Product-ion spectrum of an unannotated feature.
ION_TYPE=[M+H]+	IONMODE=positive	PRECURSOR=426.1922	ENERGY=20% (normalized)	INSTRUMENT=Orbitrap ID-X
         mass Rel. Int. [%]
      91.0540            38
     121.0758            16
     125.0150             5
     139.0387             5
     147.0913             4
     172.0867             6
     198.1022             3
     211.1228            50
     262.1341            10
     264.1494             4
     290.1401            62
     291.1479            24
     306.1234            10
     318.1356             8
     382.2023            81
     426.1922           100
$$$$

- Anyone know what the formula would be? C25H23N5O2
- Propose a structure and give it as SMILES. O=C(OCc1ccccc1)c1nc2ccccc2nc1N1CCN(c2ccccn2)CC1
- Name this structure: BENZYL 3-[4-(PYRIDIN-2-YL)PIPERAZIN-1-YL]QUINOXALINE-2-CARBOXYLATE
